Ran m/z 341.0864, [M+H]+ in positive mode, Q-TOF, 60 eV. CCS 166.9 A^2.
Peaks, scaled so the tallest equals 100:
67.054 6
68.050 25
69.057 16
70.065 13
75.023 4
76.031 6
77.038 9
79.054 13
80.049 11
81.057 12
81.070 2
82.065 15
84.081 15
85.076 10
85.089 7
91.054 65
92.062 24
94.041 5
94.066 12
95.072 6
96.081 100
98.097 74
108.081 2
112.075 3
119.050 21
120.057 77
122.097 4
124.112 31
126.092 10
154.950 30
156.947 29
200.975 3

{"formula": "C15H21BrN2O2", "smiles": "C1CN(C(=O)C(C)Oc2ccccc2Br)CCC1CN"}
